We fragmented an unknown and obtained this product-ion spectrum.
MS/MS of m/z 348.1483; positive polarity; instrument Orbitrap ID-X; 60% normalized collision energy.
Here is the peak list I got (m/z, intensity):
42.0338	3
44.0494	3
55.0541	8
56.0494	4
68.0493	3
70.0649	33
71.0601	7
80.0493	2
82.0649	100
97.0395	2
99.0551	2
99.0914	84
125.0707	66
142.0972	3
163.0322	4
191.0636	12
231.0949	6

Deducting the [M+H]+ adduct from the precursor gives 348.1483 - 1.0073 = 347.1410 Da.
Exam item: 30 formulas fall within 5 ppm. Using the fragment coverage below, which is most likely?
C15H23ClFN3O3 -0.5 ppm, 100%
C16H21N5O2S -1.6 ppm, 100%
C11H21F4N5OS +2.1 ppm, 95%
C13H22FN5O3S -4.9 ppm, 98%
Rather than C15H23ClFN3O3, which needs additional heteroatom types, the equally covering C16H21N5O2S is selected (-1.6 ppm, RDBE 9).
Peak-by-peak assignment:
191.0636 C10H11N2S+, loss of C6H11N3O2
125.0707 C6H9N2O+, loss of C10H13N3OS
99.0914 C5H11N2+, loss of C11H11N3O2S
82.0649 C5H8N+, loss of C11H14N4O2S
70.0649 C4H8N+, loss of C12H14N4O2S; pyrrolinium (proline/pyrrolidine immonium)
Spectrum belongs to 2-[3-(carbamoylamino)pyrrolidin-1-yl]-N-(3-cyano-4,5,6,7-tetrahydro-1-benzothiophen-2-yl)acetamide (C16H21N5O2S); structure given as N#Cc1c(NC(=O)CN2CCC(NC(N)=O)C2)sc2c1CCCC2.
The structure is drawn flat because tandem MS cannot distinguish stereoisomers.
